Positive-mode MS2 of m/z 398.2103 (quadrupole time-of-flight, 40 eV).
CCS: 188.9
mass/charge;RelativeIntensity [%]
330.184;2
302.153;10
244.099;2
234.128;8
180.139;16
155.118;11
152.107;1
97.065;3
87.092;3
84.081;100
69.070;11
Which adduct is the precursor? [M+H]+. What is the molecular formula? C19H31N3O4S. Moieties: amide, sulfonamide, piperidine, piperazine. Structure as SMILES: O=C(C1CC1)N1CCN(S(=O)(=O)C2CCCN(C(=O)C3CCCC3)C2)CC1. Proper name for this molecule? 1-[(1-cyclopentanecarbonylpiperidin-3-yl)sulfonyl]-4-cyclopropanecarbonylpiperazine.
